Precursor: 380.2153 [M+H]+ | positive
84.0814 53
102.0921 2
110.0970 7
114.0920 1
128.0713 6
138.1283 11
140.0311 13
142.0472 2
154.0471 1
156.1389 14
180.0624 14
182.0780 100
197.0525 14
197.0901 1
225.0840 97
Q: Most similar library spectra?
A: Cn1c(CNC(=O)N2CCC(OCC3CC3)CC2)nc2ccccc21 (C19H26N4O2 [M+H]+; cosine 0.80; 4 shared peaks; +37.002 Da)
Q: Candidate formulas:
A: C12H29ClF3N7O (+1.6 ppm), C20H27F2N3O2 (+2.3 ppm), C10H28F3N9OS (-2.5 ppm), C15H28ClF2N7 (+4.6 ppm); 45 CHNOPSFCl formulas within 10 ppm
Q: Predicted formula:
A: C20H27F2N3O2
Q: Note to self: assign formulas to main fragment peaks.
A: 225.0840 C11H11F2N2O+; 182.0780 C10H10F2N+; 84.0814 C5H10N+
Q: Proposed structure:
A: O=C(NC1CCN(c2c(F)cccc2F)C1)N1CCCC(OC2CCC2)C1
Q: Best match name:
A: 3-cyclobutoxy-N-[1-(2,6-difluorophenyl)pyrrolidin-3-yl]piperidine-1-carboxamide
Q: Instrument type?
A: Bruker timsTOF Pro 2
Q: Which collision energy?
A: 40 eV
Q: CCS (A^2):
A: 188.0
